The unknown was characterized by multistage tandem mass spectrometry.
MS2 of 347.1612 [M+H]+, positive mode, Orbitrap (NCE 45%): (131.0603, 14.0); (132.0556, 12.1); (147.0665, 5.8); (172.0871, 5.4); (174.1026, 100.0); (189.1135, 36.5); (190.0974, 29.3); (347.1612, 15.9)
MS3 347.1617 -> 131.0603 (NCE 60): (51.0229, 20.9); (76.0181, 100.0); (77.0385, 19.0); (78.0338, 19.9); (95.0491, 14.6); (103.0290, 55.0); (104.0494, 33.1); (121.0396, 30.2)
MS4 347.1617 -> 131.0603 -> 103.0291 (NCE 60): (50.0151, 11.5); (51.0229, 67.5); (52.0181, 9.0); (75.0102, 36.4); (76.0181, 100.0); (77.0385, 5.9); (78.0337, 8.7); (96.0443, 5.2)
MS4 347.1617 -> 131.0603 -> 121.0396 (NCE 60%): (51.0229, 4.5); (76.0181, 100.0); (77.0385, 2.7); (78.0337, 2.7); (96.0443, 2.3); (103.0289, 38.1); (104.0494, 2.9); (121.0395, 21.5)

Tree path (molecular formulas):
C19H19N6O+ -(C11H12N4O)-> C8H7N2+ -(C2H4)-> C6H3N2+
{"formula": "C19H18N6O", "smiles": "c1cnc2[nH]cc(Cc3nc(-c4ccnc(N5CCCC5)c4)no3)c2c1"}
